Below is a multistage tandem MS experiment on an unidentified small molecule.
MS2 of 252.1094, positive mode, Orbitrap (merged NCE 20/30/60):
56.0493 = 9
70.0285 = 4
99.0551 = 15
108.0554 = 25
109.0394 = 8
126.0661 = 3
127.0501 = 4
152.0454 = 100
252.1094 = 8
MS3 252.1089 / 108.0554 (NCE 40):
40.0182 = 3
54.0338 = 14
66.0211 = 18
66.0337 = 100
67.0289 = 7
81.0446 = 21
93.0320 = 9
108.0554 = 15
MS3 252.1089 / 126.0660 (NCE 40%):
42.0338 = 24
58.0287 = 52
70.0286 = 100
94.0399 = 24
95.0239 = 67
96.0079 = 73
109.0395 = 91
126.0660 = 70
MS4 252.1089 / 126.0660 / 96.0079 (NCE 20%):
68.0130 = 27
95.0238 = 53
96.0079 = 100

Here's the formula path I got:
C10H14N5O3+, minus C5H8N2O3 gives C5H6N3+
C10H14N5O3+, minus C5H6N2O2 gives C5H8N3O+
Ionized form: [M+H]+. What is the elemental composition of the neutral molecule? C10H13N5O3. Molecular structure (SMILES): COc1nccc(NC(=O)N2CCNC(=O)C2)n1.
